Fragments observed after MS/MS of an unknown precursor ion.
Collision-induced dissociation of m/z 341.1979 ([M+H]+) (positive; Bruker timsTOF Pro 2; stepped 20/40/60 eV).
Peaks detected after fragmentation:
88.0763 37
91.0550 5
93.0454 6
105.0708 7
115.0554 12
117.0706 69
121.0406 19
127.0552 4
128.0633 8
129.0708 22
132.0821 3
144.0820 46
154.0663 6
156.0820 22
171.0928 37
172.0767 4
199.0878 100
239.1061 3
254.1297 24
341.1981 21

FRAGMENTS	254.1297 C15H16N3O+; 171.0928 C11H11N2+; 156.0820 C11H10N+; 144.0820 C10H10N+; 129.0708 C10H9+; 121.0406 C6H5N2O+; 117.0706 C9H9+; 88.0763 C4H10NO+
NEUTRAL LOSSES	C4H9NO (morpholine) to 254.1297
FORMULA	C19H24N4O2
RDBE	10
SMILES	CCc1nc(C#N)c(NCC(c2ccc(C)cc2)N2CCOCC2)o1
NAME	2-ethyl-5-{[2-(4-methylphenyl)-2-(morpholin-4-yl)ethyl]amino}-1,3-oxazole-4-carbonitrile
